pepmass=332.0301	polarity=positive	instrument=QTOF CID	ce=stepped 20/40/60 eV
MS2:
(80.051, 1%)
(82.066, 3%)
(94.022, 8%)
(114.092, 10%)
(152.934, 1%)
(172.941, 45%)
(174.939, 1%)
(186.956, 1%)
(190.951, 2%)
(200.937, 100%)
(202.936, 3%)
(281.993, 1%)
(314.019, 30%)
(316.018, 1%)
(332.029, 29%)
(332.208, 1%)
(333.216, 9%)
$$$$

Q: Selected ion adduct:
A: [M+H]+
Q: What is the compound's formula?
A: C13H15BrFNO3
Q: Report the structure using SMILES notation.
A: OCC1CC(OC)CN1C(=O)c1ccc(F)c(Br)c1
